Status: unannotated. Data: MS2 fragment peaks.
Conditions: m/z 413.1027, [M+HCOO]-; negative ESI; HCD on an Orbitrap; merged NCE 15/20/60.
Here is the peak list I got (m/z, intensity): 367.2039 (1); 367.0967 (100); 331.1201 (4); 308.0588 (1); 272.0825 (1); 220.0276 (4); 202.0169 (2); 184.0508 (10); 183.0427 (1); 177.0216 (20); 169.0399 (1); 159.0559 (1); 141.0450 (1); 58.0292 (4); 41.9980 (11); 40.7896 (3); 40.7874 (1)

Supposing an [M+HCOO]- ion, M works out to 413.1027 - 44.9982 = 368.1045 Da.
Formula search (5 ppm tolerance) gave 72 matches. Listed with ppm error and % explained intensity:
C12H17ClN10S -0.5 ppm, 97%
C15H18FN4O4P -1.3 ppm, 96%
C19H17ClN4O2 +1.3 ppm, 97%
C18H17N4O3P +1.8 ppm, 97%
C19H17ClN4O2 and C12H17ClN10S explain the fragments about equally well. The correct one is C19H17ClN4O2 (+1.3 ppm, RDBE 13).
With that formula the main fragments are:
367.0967 C19H16ClN4O2-, loss of formic acid from the adduct (CH2O2)
331.1201 C19H15N4O2-, loss of CH3ClO2
220.0276 C10H7ClN3O-, loss of C10H11NO3
184.0508 C10H6N3O-, loss of C10H12ClNO3
177.0216 C9H6ClN2-, loss of C11H12N2O4
58.0292 C2H4NO-, loss of C18H14ClN3O3
41.9980 CNO-, loss of C19H18ClN3O3; cyanate
Structural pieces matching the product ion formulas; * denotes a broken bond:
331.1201 *c1ccccc1-c1[nH]ncc1C(=O)NC(CC(N)=O)c1ccccc1
220.0276 *NC(=O)c1cn[nH]c1-c1ccccc1Cl
184.0508 *NC(=O)c1cn[nH]c1-c1ccccc1*
177.0216 *c1cn[nH]c1-c1ccccc1Cl
Structure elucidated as n1cc(C(=O)NC(CC(N)=O)c2ccccc2)c(-c2ccccc2Cl)[nH]1; its formula is C19H17ClN4O2.
Other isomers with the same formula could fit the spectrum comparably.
